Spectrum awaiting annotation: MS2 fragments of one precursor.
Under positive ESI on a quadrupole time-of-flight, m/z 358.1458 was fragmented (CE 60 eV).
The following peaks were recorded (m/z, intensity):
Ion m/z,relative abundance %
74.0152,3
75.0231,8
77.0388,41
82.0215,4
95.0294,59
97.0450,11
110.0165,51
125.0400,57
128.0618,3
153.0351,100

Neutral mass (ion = [M+H]+): 358.1458 - 1.0073 = 357.1385 Da.
10 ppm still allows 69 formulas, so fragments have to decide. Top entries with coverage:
C17H21F2NO5 -0.7 ppm, 100%
C20H20FNO4 +2.5 ppm, 100%
C18H17F2N5O -4.5 ppm, 100%
No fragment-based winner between C20H20FNO4 and C17H21F2NO5; C20H20FNO4 is assigned (+2.5 ppm, RDBE 11).
Proposed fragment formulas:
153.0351 C8H6FO2+, loss of C12H15NO2
125.0400 C7H6FO+, loss of C13H15NO3
110.0165 C6H3FO+, loss of C14H18NO3
97.0450 C6H6F+, loss of C14H15NO4
95.0294 C6H4F+, loss of C14H17NO4
82.0215 C5H3F+, loss of C15H18NO4
77.0388 C6H5+, loss of C14H16FNO4; phenyl
75.0231 C6H3+, loss of C14H18FNO4
The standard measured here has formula C20H20FNO4 and structure COc1cccc(C(=O)N2CCC(C(=O)O)(c3ccccc3)CC2)c1F.
